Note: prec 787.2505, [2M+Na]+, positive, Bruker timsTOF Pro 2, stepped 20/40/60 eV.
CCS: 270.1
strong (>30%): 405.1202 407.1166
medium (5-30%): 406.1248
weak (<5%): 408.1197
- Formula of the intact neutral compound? C19H19ClN6O
